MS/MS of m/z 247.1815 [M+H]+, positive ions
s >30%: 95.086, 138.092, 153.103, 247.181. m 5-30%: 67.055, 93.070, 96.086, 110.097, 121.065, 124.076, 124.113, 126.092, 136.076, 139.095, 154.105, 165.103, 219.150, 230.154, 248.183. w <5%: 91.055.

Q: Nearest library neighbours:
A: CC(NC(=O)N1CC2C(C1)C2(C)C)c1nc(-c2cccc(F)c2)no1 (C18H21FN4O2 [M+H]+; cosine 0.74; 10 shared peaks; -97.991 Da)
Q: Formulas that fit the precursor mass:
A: C12H23FN2O2 (-0.5 ppm), C13H27O2P (-2.6 ppm), C14H27ClO (-3.3 ppm), C15H22N2O (+4.1 ppm), C12H26N2OS (-9.6 ppm)
Q: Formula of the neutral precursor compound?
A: C15H22N2O
Q: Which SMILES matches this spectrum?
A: o1nc(CNC(C)C2CC23CC3)c2c1CCCC2
Q: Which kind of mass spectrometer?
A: Bruker timsTOF Pro 2
Q: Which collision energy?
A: 20 eV
